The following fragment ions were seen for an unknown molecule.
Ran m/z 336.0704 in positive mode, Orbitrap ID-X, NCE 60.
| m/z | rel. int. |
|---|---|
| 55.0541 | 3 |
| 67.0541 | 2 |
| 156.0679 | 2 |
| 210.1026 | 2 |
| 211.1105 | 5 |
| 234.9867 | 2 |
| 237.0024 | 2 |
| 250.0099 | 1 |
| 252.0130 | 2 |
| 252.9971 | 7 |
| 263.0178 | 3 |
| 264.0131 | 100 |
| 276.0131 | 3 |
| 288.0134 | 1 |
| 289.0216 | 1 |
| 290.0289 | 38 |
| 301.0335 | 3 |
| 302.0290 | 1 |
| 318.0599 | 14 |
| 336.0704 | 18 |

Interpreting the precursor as [M+H]+ gives M = 336.0704 - 1.0073, i.e. 335.0631 Da.
Elemental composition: C15H18BrN3O, -0.6 ppm, RDBE 8.
Major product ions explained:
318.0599 C15H17BrN3+, loss of water (H2O)
290.0289 C13H13BrN3+, loss of C2H6O
264.0131 C11H11BrN3+, loss of C4H8O
Substructure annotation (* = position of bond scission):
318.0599 *C1CCN(c2ccc3c(C)c(Br)c(C)nc3n2)CC1
Match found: C15H18BrN3O / Cc1nc2nc(N3CCC(O)CC3)ccc2c(C)c1Br
